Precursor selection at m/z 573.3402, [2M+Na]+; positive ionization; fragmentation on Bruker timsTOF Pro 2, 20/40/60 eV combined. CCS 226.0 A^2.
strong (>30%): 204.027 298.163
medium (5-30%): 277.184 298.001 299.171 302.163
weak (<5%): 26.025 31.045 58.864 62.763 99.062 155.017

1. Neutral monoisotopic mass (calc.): 275.1746
2. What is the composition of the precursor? C28H42N10NaO2+
3. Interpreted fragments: 298.163 C14H21N5NaO+
4. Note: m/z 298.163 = C14H21N5NaO+
5. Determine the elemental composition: C14H21N5O
6. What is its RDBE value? 7
7. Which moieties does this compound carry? urea, piperidine, pyrimidine
8. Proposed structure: CCc1cc(N2CCC3C(C2)NC(=O)N3C)nc(C)n1
